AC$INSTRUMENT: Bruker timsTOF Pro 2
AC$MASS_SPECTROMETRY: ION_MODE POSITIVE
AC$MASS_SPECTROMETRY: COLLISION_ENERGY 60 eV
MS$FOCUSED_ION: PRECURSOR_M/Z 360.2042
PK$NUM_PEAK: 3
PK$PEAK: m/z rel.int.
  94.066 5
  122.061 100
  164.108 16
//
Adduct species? [M+H]+. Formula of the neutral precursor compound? C18H25N5O3. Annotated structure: Cc1cc(C(=O)N2CC3COCC3(c3nnc(N)o3)C2)c(C)n1C(C)C.
